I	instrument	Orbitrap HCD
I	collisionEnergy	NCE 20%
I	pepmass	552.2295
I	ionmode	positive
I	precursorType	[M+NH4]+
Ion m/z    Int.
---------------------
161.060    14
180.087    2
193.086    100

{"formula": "C23H34O14", "groups": "alcohol; methoxy; glycoside; benzene ring", "smiles": "COc1cc(C=CCOC2OC(CO)C(O)C(O)C2O)cc(OC)c1OC1OC(CO)C(O)C(O)C1O", "name": "Isosyringinoside"}
